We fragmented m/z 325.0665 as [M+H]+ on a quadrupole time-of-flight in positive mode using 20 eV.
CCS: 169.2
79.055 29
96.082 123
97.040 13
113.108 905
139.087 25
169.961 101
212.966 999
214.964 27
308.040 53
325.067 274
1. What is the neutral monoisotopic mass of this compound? 324.0586
2. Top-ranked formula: C13H17BrN4O
3. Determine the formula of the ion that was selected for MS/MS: C13H18BrN4O+
4. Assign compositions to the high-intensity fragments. 308.040 C13H15BrN3O+, 212.966 C7H6BrN2O+, 169.961 C6H5BrN+, 113.108 C6H13N2+, 96.082 C6H10N+
5. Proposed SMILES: NC12CCC1CN(C(=O)NCc1ccc(Br)cn1)C2
